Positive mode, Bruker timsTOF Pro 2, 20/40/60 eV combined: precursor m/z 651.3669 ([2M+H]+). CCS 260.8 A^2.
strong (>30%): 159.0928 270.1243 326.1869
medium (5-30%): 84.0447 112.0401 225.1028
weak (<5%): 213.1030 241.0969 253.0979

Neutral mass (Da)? 325.1790. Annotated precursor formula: C38H47N6O4+. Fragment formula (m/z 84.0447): C4H6NO+. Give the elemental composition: C19H23N3O2. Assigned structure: CC(C)(C)N1CC(c2nc(-c3ccc4c(c3)CCC4)no2)CC1=O.
